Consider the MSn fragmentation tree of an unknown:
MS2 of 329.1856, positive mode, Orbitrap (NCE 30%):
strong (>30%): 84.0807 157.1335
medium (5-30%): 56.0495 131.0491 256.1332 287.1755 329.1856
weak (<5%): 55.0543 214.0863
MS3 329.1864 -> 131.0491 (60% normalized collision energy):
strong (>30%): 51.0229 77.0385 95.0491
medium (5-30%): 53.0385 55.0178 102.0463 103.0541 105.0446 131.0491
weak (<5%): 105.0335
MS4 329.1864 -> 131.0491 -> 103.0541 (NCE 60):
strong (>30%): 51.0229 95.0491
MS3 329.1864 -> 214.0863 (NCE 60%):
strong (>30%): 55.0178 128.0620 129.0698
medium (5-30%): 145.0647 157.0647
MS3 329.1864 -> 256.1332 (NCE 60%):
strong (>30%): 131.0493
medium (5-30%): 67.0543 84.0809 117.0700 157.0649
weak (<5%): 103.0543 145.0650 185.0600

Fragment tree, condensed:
C19H25N2O3+ -(C10H18N2O2)-> C9H7O+ -(CO)-> C8H7+
C19H25N2O3+ -(C6H13NO)-> C13H12NO2+
C19H25N2O3+ -(C3H7NO)-> C16H18NO2+
ADDUCT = [M+H]+
FORMULA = C19H24N2O3
SMILES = CC(=O)N(C)C1CCN(C(=O)CCc2cc3ccccc3o2)CC1
NAME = N-{1-[3-(1-benzofuran-2-yl)propanoyl]piperidin-4-yl}-N-methylacetamide
